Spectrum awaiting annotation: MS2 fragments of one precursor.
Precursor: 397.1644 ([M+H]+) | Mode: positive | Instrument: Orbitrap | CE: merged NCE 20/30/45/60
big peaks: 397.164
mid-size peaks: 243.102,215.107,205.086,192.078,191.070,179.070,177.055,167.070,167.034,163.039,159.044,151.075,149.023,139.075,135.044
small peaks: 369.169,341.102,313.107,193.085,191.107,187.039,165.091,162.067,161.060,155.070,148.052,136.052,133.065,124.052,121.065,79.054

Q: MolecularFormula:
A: C23H24O6
Q: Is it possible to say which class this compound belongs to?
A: Phenylpropanoids and polyketides > Isoflavonoids
Q: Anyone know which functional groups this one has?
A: ketone, methoxy, benzene ring
Q: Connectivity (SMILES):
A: COc1cc2c(cc1OC)C1C(=O)c3ccc4c(c3OC1CO2)CC(C(C)C)O4
Q: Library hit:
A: Dihydrorotenone
Q: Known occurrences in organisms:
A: Tephrosia candida
